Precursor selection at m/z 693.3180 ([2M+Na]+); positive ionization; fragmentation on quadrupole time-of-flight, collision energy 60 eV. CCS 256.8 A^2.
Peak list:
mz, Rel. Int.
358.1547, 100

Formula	C17H22FN3O3
